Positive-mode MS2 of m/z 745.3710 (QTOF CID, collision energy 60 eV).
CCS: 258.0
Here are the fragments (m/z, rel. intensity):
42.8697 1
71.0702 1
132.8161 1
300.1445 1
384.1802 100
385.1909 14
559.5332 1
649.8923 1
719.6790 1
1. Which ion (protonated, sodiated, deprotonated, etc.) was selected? [2M+Na]+
2. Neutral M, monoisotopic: 361.1903
3. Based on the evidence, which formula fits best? C21H23N5O
4. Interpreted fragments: 384.1802 C21H23N5NaO+
5. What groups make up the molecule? amide; benzene ring; pyridine
6. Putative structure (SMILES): C1(c2ccccc2C)CC(N(C(=O)c2cnc3c(c2)nnn3C)C2CC2)C1
